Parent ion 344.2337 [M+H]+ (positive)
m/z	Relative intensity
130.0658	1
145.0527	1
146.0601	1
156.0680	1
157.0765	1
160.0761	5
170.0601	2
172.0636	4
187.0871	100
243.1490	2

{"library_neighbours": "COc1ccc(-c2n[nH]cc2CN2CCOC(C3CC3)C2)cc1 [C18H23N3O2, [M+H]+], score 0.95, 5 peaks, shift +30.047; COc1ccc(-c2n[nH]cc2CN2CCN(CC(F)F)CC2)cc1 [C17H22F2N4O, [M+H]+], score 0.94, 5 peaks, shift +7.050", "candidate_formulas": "C11H31FN7O2P (+1.0 ppm), C20H29N3O2 (+1.3 ppm), C15H30ClN7 (+3.8 ppm), C19H34ClNO2 (-4.0 ppm), C13H26FN9O (+5.8 ppm); 21 CHNOPSFCl formulas within 10 ppm", "formula": "C20H29N3O2", "fragments": "187.0871 C11H11N2O+; 172.0636 C10H8N2O+", "rdbe": "8", "smiles": "COc1cccc(-c2nn(C(C)(C)C)cc2CNC2CCC(O)C2)c1", "instrument": "Bruker timsTOF Pro 2", "collision_energy": "40 eV", "ccs": "189.7"}
